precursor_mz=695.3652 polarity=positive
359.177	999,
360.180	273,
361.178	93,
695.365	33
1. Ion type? [2M+Na]+
2. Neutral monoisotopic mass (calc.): 336.1871
3. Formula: C18H28N2O2S
4. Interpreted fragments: 359.177 C18H28N2NaO2S+
5. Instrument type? Bruker timsTOF Pro 2
6. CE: stepped 20/40/60 eV
7. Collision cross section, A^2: 257.9
